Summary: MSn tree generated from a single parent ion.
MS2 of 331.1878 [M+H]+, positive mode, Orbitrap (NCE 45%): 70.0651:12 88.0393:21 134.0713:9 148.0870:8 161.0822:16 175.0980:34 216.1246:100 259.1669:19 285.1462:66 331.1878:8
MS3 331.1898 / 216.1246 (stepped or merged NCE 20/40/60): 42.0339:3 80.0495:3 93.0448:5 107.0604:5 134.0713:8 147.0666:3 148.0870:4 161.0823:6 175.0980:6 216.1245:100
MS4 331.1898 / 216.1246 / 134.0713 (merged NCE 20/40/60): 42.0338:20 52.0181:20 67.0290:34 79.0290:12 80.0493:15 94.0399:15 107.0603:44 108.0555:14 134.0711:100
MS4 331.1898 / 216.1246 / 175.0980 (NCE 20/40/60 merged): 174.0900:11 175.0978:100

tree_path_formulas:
C16H23N6O2+, minus C5H9NO2 gives C11H14N5+, minus C4H6N2 gives C7H8N3+
C16H23N6O2+, minus C5H9NO2 gives C11H14N5+, minus C2H3N gives C9H11N4+
{"formula": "C16H22N6O2", "smiles": "CCOC(=O)N1CCN(c2nccnc2-n2nc(C)cc2C)CC1"}
